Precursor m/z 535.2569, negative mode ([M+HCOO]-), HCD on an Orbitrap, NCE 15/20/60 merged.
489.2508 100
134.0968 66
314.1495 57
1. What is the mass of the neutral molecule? 490.2580
2. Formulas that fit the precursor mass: C28H34N4O4 (+1.4 ppm), C18H35FN10O3S (-2.3 ppm), C19H41Cl2FN6O3 (-2.9 ppm), C23H43ClN4OS2 (+4.1 ppm), C21H36F6N4S (+4.5 ppm); 91 CHNOPSFCl formulas within 5 ppm
3. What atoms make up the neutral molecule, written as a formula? C28H34N4O4
4. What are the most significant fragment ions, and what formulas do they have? 489.2508 C28H33N4O4-, 314.1495 C17H20N3O3-
5. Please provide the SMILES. CC(C)c1ccc(NC(=O)CN2C(=O)C3CCCCN3c3ccc(C(=O)N4CCOCC4)cc32)cc1
